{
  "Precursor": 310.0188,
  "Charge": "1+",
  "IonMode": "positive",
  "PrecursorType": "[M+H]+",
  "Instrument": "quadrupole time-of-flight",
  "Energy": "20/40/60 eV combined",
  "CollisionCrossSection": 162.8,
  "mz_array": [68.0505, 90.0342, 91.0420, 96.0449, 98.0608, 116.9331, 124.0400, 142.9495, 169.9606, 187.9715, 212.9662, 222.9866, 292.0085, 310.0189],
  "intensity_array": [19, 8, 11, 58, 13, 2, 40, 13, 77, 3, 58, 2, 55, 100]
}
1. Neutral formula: C12H12BrN3O2
2. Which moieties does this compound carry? amide; pyridine; aryl bromide
3. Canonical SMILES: C(=O)(NCc1cc(Br)ccn1)c1oc(C)nc1C
